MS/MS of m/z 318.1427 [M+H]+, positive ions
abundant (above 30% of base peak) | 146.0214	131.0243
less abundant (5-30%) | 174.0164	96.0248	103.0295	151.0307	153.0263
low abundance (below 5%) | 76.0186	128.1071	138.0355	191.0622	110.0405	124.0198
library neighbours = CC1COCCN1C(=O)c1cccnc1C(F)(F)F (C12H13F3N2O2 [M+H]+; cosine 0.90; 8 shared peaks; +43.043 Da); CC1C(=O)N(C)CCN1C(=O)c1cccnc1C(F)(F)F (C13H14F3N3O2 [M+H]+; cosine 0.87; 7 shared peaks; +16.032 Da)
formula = C14H18F3N3O2
smiles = CC(CN1CCOCC1)NC(=O)c1cccnc1C(F)(F)F
name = N-[1-(morpholin-4-yl)propan-2-yl]-2-(trifluoromethyl)pyridine-3-carboxamide
instrument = Bruker timsTOF Pro 2
collision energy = 60 eV
ccs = 165.0
